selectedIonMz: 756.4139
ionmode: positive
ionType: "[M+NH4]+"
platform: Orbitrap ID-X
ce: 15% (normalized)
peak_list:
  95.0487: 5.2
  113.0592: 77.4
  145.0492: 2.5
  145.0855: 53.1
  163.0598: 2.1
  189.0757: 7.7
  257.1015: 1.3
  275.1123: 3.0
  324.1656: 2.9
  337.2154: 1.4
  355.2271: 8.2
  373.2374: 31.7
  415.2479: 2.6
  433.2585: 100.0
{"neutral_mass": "738.3827", "fragments": "433.2585 C25H37O6+, 373.2374 C23H33O4+, 355.2271 C23H31O3+, 145.0855 C7H13O3+, 113.0592 C6H9O2+", "formula": "C38H58O14", "np_class": "Terpenoids > Steroids > Cardenolides", "smiles": "COC1CC(OC2CCC3(C)C(CCC4C3CCC3(C)C(C5=CC(=O)OC5)C(OC(C)=O)CC43O)C2)OC(C)C1OC1OC(CO)C(O)C(O)C1O", "name": "Urechitoxin"}
